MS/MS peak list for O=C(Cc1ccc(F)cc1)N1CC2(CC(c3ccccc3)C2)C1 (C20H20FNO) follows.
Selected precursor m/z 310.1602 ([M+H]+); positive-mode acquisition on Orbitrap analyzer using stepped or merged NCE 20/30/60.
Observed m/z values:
m/z	Rel. Int.	ion
91.054	59	C7H7+
109.045	55	C7H6F+
115.054	13	C9H7+
129.070	48	C10H9+
142.078	11	C11H10+
157.101	30	C12H13+
174.128	12	C12H16N+
310.160	100	C20H21FNO+
